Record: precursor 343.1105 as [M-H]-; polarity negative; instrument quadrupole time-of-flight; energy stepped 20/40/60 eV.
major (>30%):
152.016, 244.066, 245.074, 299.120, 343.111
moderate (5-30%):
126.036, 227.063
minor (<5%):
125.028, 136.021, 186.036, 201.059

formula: C18H17FN2O4
smiles: c1cc(OCC2CC2)c(NC(=O)c2cc(C(=O)O)cnc2C)cc1F
